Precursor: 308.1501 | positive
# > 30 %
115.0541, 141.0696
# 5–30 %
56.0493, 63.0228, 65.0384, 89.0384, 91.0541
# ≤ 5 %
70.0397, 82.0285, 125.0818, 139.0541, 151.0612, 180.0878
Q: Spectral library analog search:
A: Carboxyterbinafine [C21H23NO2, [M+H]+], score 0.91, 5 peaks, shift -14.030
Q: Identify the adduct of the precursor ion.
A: [M+H]+
Q: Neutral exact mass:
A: 307.1433
Q: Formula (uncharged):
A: C17H17N5O
Q: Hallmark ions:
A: 91.0541 = benzyl/tropylium
Q: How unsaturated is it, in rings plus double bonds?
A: 12
Q: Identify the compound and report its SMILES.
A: O=C(NCc1cccc2ccccc12)N1CC(n2nccn2)C1
Q: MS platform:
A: Orbitrap ID-X, MSn scans merged into one pseudo-MS2
Q: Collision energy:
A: merged NCE 15/20/40/60
